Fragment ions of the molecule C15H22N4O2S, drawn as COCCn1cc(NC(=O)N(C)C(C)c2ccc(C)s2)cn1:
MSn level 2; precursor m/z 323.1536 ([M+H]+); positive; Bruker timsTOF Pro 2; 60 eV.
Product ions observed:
>30%: 97.0110 [C5H5S+] / 125.0426 [C7H9S+] / 91.0545 / 81.0450 [C4H5N2+] / 136.0510 [C6H6N3O+]. 5-30%: 109.0400 [C5H5N2O+] / 110.0187 [C6H6S+] / 110.0353 [C4H4N3O+] / 108.0558 [C5H6N3+] / 81.0705 / 79.0544 / 93.0450 [C5H5N2+] / 85.0111 [C4H5S+]. <5%: 127.0378 / 99.0067 / 118.0407 [C6H4N3+] / 77.0396 / 83.0607 [C4H7N2+] / 96.0558 [C4H6N3+] / 82.0284 [C4H4NO+].
